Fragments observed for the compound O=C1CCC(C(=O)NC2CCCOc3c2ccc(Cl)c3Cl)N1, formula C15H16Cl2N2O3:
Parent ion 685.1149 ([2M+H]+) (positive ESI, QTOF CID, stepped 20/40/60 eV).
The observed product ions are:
strong (>30%): 180.0340 215.0030 [C10H9Cl2O+]
medium (5-30%): 129.0663 [C5H9N2O2+] 145.0653 [C10H9O+]
weak (<5%): 84.0450 [C4H6NO+] 179.0248
CCS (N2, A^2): 241.4
